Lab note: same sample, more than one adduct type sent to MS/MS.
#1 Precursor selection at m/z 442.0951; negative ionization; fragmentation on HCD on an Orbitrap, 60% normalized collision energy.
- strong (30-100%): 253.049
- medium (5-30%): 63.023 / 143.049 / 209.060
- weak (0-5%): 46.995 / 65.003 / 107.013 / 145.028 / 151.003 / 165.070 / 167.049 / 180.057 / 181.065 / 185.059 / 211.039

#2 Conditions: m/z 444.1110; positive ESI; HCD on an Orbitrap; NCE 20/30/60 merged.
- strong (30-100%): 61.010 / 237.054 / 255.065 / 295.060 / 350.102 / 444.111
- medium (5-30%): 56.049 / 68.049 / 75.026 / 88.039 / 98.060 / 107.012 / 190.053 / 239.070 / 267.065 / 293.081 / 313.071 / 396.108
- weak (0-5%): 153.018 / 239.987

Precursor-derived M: 443.1024 from 442.0951 as [M-H]-; 443.1037 from 444.1110 as [M+H]+.
Formula: C22H21NO7S
Fragments: from the [M+H]+ precursor, 350.102 C20H16NO5+, 295.060 C17H11O5+, 255.065 C15H11O4+, 237.054 C15H9O3+, 61.010 C2H5S+
Smiles: CSCCC(NC(=O)COc1cc(O)c2c(=O)cc(-c3ccccc3)oc2c1)C(=O)O
